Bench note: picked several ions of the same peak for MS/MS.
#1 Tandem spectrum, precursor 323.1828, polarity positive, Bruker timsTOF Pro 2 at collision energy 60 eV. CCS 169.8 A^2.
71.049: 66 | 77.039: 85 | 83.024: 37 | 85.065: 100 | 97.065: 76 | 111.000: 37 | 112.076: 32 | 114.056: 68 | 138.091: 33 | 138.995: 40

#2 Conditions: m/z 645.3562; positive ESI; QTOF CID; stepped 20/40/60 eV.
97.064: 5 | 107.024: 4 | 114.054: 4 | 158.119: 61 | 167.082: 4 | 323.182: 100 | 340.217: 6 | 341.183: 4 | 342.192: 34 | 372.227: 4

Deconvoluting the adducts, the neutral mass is 322.1755 from 323.1828 as [M+H]+, 322.1745 from 645.3562 as [2M+H]+.
Elemental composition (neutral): C14H22N6O3. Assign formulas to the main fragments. from the [M+H]+ precursor, 114.056 C5H8NO2+, 97.065 C6H9O+, 85.065 C5H9O+, 77.039 C6H5+, 71.049 C4H7O+. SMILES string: O=C(NCc1nnnn1C1CC1)N1CCOC(C2CCCO2)C1. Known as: N-[(1-cyclopropyl-1H-1,2,3,4-tetrazol-5-yl)methyl]-2-(oxolan-2-yl)morpholine-4-carboxamide.
